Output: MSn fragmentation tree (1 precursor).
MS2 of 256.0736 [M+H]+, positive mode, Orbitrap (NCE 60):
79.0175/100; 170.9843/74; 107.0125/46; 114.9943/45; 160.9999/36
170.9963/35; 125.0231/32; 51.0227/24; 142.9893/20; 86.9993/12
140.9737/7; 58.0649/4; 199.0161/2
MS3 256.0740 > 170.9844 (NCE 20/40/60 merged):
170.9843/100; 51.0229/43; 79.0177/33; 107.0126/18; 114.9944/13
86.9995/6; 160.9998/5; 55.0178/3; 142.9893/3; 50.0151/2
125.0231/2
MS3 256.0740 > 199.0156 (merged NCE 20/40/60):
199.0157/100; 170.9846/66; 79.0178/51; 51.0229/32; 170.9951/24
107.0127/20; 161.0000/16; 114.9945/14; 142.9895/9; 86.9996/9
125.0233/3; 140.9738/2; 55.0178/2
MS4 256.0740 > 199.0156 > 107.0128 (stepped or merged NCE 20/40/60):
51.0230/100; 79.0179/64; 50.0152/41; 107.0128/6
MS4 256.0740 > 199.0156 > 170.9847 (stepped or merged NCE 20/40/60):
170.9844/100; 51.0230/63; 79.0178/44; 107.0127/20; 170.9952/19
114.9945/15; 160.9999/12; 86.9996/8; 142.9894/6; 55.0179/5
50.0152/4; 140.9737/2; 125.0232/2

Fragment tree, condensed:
C12H15ClNO3+ -(C5H11N)-> C7H4ClO3+
C12H15ClNO3+ -(C3H7N)-> C9H8ClO3+ -(C3H5ClO)-> C6H3O2+
C12H15ClNO3+ -(C3H7N)-> C9H8ClO3+ -(C2H4)-> C7H4ClO3+
formula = C12H14ClNO3
name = 3-chloro-N-cyclopropyl-5-ethoxy-4-hydroxybenzamide
smiles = CCOc1cc(C(=O)NC2CC2)cc(Cl)c1O
